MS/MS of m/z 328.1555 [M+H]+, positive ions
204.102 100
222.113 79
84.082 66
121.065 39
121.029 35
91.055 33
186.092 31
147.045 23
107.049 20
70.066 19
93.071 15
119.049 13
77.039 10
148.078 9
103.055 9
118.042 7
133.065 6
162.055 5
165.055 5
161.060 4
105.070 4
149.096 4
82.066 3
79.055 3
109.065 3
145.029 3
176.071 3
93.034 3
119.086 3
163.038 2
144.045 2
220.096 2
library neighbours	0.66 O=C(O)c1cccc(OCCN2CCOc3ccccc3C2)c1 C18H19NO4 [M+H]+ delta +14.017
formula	C19H21NO4
fragments	222.113 C12H16NO3+; 204.102 C12H14NO2+; 84.082 C5H10N+
groups	carboxylic acid, tertiary amine, benzene ring
smiles	CC1COc2ccccc2CN1CCOc1cccc(C(=O)O)c1
instrument	Bruker timsTOF Pro 2
collision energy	40 eV
ccs	178.0
